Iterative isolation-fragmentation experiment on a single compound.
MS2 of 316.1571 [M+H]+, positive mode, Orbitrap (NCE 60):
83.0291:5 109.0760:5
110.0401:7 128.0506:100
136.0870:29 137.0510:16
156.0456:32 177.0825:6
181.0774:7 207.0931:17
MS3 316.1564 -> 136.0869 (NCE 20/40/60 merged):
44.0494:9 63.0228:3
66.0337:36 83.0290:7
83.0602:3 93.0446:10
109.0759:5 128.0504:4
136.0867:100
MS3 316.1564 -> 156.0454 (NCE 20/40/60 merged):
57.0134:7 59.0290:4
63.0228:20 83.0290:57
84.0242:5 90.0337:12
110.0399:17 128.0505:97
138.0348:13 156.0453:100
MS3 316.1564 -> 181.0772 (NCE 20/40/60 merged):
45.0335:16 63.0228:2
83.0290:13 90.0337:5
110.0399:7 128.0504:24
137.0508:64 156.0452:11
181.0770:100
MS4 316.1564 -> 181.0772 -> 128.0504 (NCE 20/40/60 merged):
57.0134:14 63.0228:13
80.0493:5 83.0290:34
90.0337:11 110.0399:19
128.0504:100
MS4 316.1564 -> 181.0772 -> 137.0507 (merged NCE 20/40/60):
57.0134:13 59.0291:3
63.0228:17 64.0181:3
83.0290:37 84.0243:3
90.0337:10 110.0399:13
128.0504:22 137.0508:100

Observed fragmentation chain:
C16H19FN5O+ -(C9H9FN2O)-> C7H10N3+
C16H19FN5O+ -(C6H13FN4)-> C10H6NO+
C16H19FN5O+ -(C7H9N3)-> C9H10FN2O+ -(C2H4O)-> C7H6FN2+
{"formula": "C16H18FN5O", "smiles": "Cc1cnc(C(=O)N2CCN(c3ncncc3C)CC2)c(F)c1"}
